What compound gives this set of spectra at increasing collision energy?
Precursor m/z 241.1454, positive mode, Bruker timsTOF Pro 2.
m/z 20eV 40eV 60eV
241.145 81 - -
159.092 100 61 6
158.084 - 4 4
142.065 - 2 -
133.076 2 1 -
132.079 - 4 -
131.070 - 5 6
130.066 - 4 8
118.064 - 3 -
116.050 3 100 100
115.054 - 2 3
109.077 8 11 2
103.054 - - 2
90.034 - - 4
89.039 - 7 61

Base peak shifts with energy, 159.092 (C10H11N2+) first, then 116.050 (C8H6N+) at the top of the ramp.
Question: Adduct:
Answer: [M+H]+
Question: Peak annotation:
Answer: 159.092 C10H11N2+, 116.050 C8H6N+, 109.077 C6H9N2+, 89.039 C7H5+
Question: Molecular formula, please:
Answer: C14H16N4
Question: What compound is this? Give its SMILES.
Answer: Cc1cnn(CCNCc2ccccc2C#N)c1
Question: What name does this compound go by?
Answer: 2-({[2-(4-methyl-1H-pyrazol-1-yl)ethyl]amino}methyl)benzonitrile
